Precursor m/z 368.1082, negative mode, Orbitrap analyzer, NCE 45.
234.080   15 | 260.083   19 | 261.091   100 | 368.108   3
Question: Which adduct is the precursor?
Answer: [M-H]-
Question: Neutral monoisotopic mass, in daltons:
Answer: 369.1147
Question: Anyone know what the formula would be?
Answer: C19H19N3O3S
Question: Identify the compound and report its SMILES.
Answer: CCCOc1ccc(S(=O)(=O)Nc2cccc(-c3cccnc3)n2)cc1
